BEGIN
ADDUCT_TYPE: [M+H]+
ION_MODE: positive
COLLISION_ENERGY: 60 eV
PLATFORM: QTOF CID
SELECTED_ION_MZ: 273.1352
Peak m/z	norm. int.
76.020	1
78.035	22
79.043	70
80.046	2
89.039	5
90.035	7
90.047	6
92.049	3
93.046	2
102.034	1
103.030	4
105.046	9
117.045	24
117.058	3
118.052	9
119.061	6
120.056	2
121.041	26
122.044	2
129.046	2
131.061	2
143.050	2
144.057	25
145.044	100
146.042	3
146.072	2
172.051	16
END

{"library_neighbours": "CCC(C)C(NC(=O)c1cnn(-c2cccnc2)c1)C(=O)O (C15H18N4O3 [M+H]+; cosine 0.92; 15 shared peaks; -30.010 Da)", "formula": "C14H16N4O2", "fragments": "172.051 C9H6N3O+, 144.057 C8H6N3+, 121.041 C6H5N2O+, 79.043 C5H5N+, 78.035 C5H4N+", "smiles": "C1COCC(C)N1C(=O)c1cnn(-c2cccnc2)c1"}
